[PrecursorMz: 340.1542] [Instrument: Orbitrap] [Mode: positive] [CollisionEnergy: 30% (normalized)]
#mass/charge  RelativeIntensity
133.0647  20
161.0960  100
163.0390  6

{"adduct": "[M+H]+", "neutral_mass": "339.1471", "formula": "C20H21NO4", "groups": "ester, amide, methoxy, benzene ring", "smiles": "COC(=O)c1ccc(C(=O)NC(C)Cc2ccc3c(c2)CCO3)cc1"}
